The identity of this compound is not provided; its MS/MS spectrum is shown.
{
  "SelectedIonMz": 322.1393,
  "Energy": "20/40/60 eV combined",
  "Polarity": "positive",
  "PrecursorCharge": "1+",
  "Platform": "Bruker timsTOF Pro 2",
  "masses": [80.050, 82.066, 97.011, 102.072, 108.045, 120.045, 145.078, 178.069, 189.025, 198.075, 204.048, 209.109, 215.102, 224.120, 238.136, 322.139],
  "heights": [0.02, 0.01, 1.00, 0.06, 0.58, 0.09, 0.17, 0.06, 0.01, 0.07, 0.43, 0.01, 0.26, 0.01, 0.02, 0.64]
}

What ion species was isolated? [M+H]+. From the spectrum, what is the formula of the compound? C16H20FN3OS. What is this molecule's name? N-{[(2S,4S)-4-fluoro-1-[(thiophen-2-yl)methyl]pyrrolidin-2-yl]methyl}-2-methyl-1H-pyrrole-3-carboxamide. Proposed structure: Cc1[nH]ccc1C(=O)NCC1CC(F)CN1Cc1cccs1.
